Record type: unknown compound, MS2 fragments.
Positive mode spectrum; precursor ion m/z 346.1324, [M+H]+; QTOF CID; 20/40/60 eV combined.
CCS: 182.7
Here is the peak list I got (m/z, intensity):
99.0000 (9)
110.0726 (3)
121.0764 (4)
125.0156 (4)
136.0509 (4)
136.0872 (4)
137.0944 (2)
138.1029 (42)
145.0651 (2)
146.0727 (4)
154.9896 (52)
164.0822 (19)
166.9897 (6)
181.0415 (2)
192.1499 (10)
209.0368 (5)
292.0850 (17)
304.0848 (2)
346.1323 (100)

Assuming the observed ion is [M+H]+, M is 346.1324 - 1.0073 = 345.1251 Da.
10 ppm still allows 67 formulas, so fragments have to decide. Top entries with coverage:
C11H20ClN9S +0.1 ppm, 100%
C18H20ClN3O2 +2.1 ppm, 100%
C17H20N3O3P +2.6 ppm, 100%
C13H21Cl2N7 +4.6 ppm, 100%
Fragments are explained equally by C18H20ClN3O2 and C13H21Cl2N7; identified formula C18H20ClN3O2 (+2.1 ppm, RDBE 10).
Explaining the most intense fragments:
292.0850 C14H15ClN3O2+, loss of C4H6
209.0368 C11H10ClO2+, loss of C7H11N3
166.9897 C8H4ClO2+, loss of C10H17N3
164.0822 C8H10N3O+, loss of C10H11ClO
154.9896 C7H4ClO2+, loss of C11H17N3
138.1029 C7H12N3+, loss of C11H9ClO2
99.0000 C5H4Cl+, loss of C13H17N3O2
These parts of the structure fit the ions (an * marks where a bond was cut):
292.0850 *Oc1cccc(Cl)c1C(=O)Nc1c2c(nn1C)CCC2
209.0368 *C(=O)c1c(Cl)cccc1OCC1CC1
166.9897 *COc1cccc(Cl)c1C(*)=O
164.0822 *C(=O)Nc1c2c(nn1C)CCC2
The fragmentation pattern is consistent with Cn1nc2c(c1NC(=O)c1c(Cl)cccc1OCC1CC1)CCC2, formula C18H20ClN3O2.
